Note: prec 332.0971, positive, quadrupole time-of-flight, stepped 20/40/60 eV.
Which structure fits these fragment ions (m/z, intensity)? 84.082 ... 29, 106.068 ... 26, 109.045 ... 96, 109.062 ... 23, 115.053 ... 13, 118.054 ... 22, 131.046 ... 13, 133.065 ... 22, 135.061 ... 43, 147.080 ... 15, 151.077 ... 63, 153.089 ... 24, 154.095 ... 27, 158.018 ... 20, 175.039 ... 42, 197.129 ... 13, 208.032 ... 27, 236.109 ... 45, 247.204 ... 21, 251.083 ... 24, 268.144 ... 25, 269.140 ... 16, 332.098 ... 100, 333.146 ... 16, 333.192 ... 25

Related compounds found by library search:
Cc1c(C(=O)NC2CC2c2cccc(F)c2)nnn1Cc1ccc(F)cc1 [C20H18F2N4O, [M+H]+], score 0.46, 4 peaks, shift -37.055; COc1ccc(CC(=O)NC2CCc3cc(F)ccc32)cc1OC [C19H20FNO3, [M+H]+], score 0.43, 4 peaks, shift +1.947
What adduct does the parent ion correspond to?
[M+H]+
Possible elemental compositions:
C15H14FN5OS (-1.5 ppm), C14H18FNO5S (+2.6 ppm), C11H18N5O3PS (+9.1 ppm); 65 CHNOPSFCl formulas within 10 ppm
Give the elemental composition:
C14H18FNO5S
Is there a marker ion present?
109.045 = fluorobenzyl
Which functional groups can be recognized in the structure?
carboxylic acid; methoxy; sulfonamide; benzene ring; pyrrolidine; aryl fluoride
Write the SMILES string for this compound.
COCC1(C(=O)O)CCCN1S(=O)(=O)Cc1cccc(F)c1
